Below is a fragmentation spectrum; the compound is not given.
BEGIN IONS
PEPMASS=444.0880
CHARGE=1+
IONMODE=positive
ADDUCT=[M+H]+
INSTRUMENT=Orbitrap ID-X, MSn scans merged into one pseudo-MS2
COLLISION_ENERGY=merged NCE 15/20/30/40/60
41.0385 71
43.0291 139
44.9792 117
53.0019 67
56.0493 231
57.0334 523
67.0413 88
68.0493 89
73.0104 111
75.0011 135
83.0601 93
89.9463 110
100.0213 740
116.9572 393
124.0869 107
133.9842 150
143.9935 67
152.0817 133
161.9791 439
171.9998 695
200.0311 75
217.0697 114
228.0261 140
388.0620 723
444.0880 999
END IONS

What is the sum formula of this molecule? C16H16F3N7OS2
Connectivity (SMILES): CCC(=O)N(c1nnc(Sc2nn3c(C(F)(F)F)nnc3c(C)c2C)s1)C1CC1
